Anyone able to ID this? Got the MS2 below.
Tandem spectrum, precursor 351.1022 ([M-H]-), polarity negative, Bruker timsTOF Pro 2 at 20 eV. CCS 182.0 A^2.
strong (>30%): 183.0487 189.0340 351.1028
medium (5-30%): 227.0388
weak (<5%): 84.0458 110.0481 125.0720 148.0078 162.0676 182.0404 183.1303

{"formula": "C16H20N2O5S", "smiles": "Cc1noc(C)c1N(C)S(=O)(=O)c1cc(C(=O)O)ccc1C(C)C", "name": "3-[(3,5-dimethyl-1,2-oxazol-4-yl)(methyl)sulfamoyl]-4-(propan-2-yl)benzoic acid"}
